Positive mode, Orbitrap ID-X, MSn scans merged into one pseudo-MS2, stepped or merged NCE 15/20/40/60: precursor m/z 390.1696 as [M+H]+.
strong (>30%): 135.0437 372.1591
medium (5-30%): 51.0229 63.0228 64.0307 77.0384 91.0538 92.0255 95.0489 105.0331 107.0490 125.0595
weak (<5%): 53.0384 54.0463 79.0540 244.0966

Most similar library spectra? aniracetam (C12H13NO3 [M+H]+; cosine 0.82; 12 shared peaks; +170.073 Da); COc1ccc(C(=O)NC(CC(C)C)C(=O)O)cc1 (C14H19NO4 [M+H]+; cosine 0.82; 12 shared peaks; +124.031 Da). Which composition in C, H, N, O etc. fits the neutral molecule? C24H23NO4. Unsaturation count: 14. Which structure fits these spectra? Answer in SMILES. c1ccc(C(=O)Nc2cccc(OC(CC)C(=O)c3ccccc3)c2)cc1OC.
